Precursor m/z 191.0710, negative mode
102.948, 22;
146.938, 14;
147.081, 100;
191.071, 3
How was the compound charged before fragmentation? [M-H]-. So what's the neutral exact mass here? 192.0786. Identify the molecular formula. C11H12O3. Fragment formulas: 147.081 C10H11O-. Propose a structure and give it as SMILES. Cc1cc2c(cc1C)C(C(=O)O)CO2. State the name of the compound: 5,6-dimethyl-2,3-dihydro-1-benzofuran-3-carboxylic acid. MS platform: Orbitrap ID-X. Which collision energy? NCE 15%.
